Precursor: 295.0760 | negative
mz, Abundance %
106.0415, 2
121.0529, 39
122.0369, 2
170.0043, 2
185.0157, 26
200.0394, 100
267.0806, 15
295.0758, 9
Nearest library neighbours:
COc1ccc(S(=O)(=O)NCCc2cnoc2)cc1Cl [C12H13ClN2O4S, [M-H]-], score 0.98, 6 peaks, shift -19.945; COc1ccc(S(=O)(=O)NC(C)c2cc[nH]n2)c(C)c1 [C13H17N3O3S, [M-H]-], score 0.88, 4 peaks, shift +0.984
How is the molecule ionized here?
[M-H]-
Proposed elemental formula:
C13H16N2O4S
Fragment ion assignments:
267.0806 C12H15N2O3S-, 200.0394 C8H10NO3S-
Number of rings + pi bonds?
7
Q: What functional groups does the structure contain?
methoxy, sulfonamide, benzene ring
Can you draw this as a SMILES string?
COc1ccc(S(=O)(=O)NCCc2cnoc2)cc1C
Instrument:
Bruker timsTOF Pro 2
Energy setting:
20/40/60 eV combined
Collision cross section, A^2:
174.5
